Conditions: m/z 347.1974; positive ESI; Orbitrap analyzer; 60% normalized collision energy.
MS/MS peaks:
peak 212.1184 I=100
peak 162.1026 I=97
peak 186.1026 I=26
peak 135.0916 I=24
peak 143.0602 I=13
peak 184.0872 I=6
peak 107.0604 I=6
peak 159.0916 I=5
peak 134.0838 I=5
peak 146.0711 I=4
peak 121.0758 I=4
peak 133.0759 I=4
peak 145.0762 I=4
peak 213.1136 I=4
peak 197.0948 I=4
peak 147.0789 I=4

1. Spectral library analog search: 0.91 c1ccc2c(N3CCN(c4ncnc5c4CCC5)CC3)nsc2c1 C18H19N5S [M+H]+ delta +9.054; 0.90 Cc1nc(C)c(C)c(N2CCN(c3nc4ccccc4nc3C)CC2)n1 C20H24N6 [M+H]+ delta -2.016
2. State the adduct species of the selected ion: [M+H]+
3. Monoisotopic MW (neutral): 346.1906
4. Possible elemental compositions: C14H29F3N2O2S (-0.2 ppm), C19H32ClFS (+1.1 ppm), C20H22N6 (-1.4 ppm), C11H28ClFN6O3 (+1.7 ppm), C16H30ClF3O2 (+4.3 ppm); 21 CHNOPSFCl formulas within 5 ppm
5. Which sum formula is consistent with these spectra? C20H22N6
6. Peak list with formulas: 212.1184 C13H14N3+, 186.1026 C11H12N3+, 162.1026 C9H12N3+
7. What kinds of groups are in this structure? benzene ring; piperazine; pyrimidine
8. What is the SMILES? Cc1nc2ccccc2nc1N1CCN(c2ncnc3c2CCC3)CC1
